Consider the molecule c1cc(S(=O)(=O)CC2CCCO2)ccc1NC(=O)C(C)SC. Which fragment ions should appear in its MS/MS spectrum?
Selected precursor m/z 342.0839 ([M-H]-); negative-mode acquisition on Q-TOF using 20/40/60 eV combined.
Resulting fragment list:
91.0432=22 "C6H5N-",107.0382=28,118.0301=3 "C7H4NO-",145.0533=7 "C9H7NO-",155.0049=45 "C6H5NO2S-",193.0565=5,240.0703=100 "C11H14NO3S-",294.0811=5 "C14H16NO4S-",342.0843=70 "C15H20NO4S2-"
Collision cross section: 183.2
